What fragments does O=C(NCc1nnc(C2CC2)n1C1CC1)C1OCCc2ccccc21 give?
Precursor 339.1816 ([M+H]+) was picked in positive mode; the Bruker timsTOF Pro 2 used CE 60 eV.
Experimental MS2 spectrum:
mass/charge, RA %, assignment
77.0386, 30, C6H5+
79.0543, 34, C6H7+
91.0546, 19, C7H7+
95.0132, 3, C5H3O2+
103.0547, 28, C8H7+
105.0704, 90, C8H9+
115.0547, 27, C9H7+
133.0654, 100, C9H9O+
CCS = 183.3
